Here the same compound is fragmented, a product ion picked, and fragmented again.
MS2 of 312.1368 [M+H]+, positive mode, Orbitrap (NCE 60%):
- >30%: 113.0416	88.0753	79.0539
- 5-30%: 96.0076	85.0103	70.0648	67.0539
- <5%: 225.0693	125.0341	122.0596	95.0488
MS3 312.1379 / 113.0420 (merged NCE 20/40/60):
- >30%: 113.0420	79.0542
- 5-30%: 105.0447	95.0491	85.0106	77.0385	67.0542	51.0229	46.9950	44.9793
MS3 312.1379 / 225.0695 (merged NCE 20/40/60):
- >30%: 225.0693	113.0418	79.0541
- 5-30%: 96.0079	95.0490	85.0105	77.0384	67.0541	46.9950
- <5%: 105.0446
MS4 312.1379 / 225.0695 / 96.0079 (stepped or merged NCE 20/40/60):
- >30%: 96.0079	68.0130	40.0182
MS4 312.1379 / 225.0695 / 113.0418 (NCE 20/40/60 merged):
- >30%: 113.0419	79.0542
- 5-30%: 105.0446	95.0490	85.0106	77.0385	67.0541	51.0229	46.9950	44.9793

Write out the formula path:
C14H22N3O3S+, minus C8H13N3O3 gives C6H9S+
C14H22N3O3S+, minus C4H9NO gives C10H13N2O2S+, minus C6H11NS gives C4H2NO2+
C14H22N3O3S+, minus C4H9NO gives C10H13N2O2S+, minus C4H4N2O2 gives C6H9S+
{"formula": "C14H21N3O3S", "smiles": "O=C(NCC1(N2CCOCC2)CCSCC1)c1ccno1"}
